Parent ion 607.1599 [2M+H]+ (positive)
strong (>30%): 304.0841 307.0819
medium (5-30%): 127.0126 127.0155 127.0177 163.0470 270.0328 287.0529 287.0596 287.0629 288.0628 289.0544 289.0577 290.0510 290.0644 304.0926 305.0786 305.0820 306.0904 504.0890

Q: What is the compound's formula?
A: C15H14ClN3O2
Q: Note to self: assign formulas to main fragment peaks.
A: 304.0841 C15H15ClN3O2+
Q: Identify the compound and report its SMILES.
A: NC(=O)Nc1cccc(C(=O)NCc2cccc(Cl)c2)c1
Q: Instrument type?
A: Bruker timsTOF Pro 2
Q: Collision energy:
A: 20/40/60 eV combined
Q: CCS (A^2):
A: 237.2
